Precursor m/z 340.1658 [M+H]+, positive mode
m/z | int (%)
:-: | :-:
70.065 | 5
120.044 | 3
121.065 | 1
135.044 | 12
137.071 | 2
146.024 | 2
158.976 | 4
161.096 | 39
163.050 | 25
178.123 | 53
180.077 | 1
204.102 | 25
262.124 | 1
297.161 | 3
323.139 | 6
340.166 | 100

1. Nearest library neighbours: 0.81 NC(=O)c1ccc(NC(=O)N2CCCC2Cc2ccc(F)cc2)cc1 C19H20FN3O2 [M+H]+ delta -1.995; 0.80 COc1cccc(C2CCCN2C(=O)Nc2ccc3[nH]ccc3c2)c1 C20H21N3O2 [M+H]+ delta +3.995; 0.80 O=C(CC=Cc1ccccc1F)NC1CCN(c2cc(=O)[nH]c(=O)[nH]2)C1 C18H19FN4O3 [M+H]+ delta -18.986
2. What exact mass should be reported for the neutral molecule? 339.1583
3. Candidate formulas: C19H21N3O3 (+0.7 ppm), C16H22FN3O4 (-2.7 ppm), C16H28ClF2NS (-4.1 ppm); 23 CHNOPSFCl formulas within 5 ppm
4. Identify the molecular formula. C19H21N3O3
5. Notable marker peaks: 70.065 = pyrrolinium (proline/pyrrolidine immonium)
6. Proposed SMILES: COc1ccc(C2CCN(C(=O)Nc3ccc(C(N)=O)cc3)C2)cc1
7. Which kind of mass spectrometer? Orbitrap ID-X
8. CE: 20% (normalized)
